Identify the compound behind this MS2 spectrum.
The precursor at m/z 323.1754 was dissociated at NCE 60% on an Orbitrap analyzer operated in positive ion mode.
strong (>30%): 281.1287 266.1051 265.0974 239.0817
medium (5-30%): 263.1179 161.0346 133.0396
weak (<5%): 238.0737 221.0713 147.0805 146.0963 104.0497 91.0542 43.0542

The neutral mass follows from [M+H]+ as 323.1754 - 1.0073 = 322.1681 Da.
Searched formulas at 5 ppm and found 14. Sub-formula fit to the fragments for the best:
C20H22N2O2 0.0 ppm, 100%
C12H23F5N2O2 +0.5 ppm, 86%
C12H24ClFN6O -0.9 ppm, 92%
Fragment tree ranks C20H22N2O2 first (0.0 ppm, RDBE 11).
Fragment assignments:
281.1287 C17H17N2O2+, loss of propene (C3H6)
266.1051 C16H14N2O2+, loss of C4H9
265.0974 C16H13N2O2+, loss of C4H10
263.1179 C17H15N2O+, loss of C3H8O
239.0817 C14H11N2O2+, loss of C6H12
238.0737 C14H10N2O2+, loss of C6H13
221.0713 C14H9N2O+, loss of C6H14O
161.0346 C8H5N2O2+, loss of C12H18
133.0396 C7H5N2O+, loss of C13H18O
These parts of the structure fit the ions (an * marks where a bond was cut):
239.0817 *c1ccc(-c2nc(=O)n(*)c3ccc(O)cc23)cc1
238.0737 *c1ccc(-c2nc(=O)n(*)c3ccc(O)cc23)cc1
161.0346 *c1nc(=O)n(*)c2ccc(O)cc12
Output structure CC(C)c1ccc(-c2nc(=O)n(C(C)C)c3ccc(O)cc23)cc1, formula C20H22N2O2.
Closely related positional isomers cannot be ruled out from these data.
